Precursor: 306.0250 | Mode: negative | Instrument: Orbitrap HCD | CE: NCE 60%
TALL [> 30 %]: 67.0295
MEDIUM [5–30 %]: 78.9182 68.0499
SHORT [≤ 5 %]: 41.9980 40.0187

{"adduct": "[M-H]-", "neutral_mass": "307.0320", "formula": "C13H14BrN3O", "precursor_ion": "C13H13BrN3O-", "smiles": "CCn1nccc1C(=O)Nc1ccc(Br)c(C)c1"}
